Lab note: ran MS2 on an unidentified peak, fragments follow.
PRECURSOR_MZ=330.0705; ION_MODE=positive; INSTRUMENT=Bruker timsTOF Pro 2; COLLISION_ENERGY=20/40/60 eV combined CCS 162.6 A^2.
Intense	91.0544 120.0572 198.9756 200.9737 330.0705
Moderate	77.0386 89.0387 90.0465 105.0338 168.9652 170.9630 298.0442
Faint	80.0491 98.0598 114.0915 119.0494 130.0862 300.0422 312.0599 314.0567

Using [M+H]+, the arithmetic 330.0705 - 1.0073 gives 329.0632 Da for M.
Allowing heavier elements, C14H20BrNO3 fits at +1.7 ppm (RDBE 5).
MS2 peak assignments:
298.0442 C13H17BrNO2+, loss of methanol (CH4O)
198.9756 C8H8BrO+, loss of C6H13NO2
168.9652 C7H6Br+, loss of C7H15NO3
120.0572 C8H8O+, loss of C6H13BrNO2
105.0338 C7H5O+, loss of C7H16BrNO2
91.0544 C7H7+, loss of C7H14BrNO3; benzyl/tropylium
90.0465 C7H6+, loss of C7H15BrNO3
89.0387 C7H5+, loss of C7H16BrNO3
77.0386 C6H5+, loss of C8H16BrNO3; phenyl
Structural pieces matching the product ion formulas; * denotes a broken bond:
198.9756 *Cc1cc(OC)ccc1Br
168.9652 *Cc1cc(*)ccc1Br
120.0572 *Cc1cc(OC)ccc1*
105.0338 *c1ccc(OC)cc1*
Hence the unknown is c1cc(Br)c(CN2CC(OC)CC2CO)cc1OC, corresponding to C14H20BrNO3.
